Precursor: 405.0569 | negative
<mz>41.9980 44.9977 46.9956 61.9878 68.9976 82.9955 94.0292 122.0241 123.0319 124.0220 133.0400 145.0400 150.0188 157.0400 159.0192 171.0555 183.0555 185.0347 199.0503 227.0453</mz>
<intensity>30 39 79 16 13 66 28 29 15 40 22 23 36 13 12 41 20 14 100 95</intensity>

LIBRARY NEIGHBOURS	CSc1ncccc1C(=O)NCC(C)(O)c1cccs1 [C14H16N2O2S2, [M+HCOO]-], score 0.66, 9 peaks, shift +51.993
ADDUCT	[M+HCOO]-
NEUTRAL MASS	360.0602
CANDIDATE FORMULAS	C13H16ClF3O6 (-0.1 ppm), C12H16F4N2O2S2 (-0.7 ppm), C14H12ClF3N4O2 (-3.9 ppm), C17H16N2O3S2 (-4.3 ppm); 75 CHNOPSFCl formulas within 5 ppm
FORMULA	C17H16N2O3S2
SMILES	CSc1ncccc1C(=O)NCC(O)(c1ccoc1)c1cccs1
NAME	N-[2-(furan-3-yl)-2-hydroxy-2-(thiophen-2-yl)ethyl]-2-(methylsulfanyl)pyridine-3-carboxamide
INSTRUMENT	Orbitrap ID-X
COLLISION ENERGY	NCE 60
